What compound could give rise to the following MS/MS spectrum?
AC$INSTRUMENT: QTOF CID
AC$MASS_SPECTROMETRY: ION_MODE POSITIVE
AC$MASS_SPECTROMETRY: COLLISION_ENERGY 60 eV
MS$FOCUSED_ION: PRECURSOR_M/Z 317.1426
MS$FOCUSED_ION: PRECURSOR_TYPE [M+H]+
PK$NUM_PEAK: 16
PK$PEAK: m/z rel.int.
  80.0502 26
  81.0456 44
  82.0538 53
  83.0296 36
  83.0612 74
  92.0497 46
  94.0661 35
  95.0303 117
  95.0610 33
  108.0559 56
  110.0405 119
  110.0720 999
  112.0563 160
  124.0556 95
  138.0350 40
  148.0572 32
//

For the [M+H]+ case the neutral comes to 317.1426 - 1.0073 = 316.1353 Da.
43 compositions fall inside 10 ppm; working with C16H17FN4O2 (+5.6 ppm; RDBE 10).
Assigned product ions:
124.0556 C7H7FN+, loss of C9H11N3O2
112.0563 C6H7FN+, loss of C10H11N3O2
110.0405 C6H5FN+, loss of C10H13N3O2
95.0303 C6H4F+, loss of C10H14N4O2
83.0612 C4H7N2+, loss of C12H11FN2O2
Proposed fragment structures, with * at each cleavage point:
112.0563 *Nc1cccc(F)c1
110.0405 *Nc1cccc(F)c1
95.0303 *c1cccc(F)c1
83.0612 *c1cnn(C)c1
Best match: N-(3-fluorophenyl)-1-(1-methyl-1H-pyrazol-4-yl)-6-oxopiperidine-3-carboxamide (C16H17FN4O2), SMILES Cn1cc(N2CC(C(=O)Nc3cccc(F)c3)CCC2=O)cn1
